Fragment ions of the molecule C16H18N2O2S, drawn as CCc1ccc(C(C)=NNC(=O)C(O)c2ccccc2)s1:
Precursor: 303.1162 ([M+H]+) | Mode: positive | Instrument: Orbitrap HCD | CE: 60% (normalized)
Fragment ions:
data = [
    (138.0369, 100.0),
    (152.0526, 72.8),
    (104.0491, 62.8),
    (95.0488, 51.6),
    (154.0682, 40.2),
    (235.0899, 36.6),
    (132.0441, 36.3),
    (85.0102, 27.9)
]
